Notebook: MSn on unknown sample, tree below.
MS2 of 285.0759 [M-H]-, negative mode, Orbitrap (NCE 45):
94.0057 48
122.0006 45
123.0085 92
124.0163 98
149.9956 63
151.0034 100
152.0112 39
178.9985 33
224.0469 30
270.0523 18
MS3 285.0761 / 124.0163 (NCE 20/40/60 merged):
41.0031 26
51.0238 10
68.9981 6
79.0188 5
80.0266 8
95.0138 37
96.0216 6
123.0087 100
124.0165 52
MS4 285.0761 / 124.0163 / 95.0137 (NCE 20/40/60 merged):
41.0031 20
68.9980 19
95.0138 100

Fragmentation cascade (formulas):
C16H13O5-, minus C10H9O2 gives C6H4O3-, minus CHO gives C5H3O2-
Give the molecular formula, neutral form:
C16H14O5
Which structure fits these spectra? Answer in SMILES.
COc1cc2c(cc1O)OC(c1ccccc1)C(O)C2=O
Compound:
7-Hydroxy-6-methoxydihydroflavonol
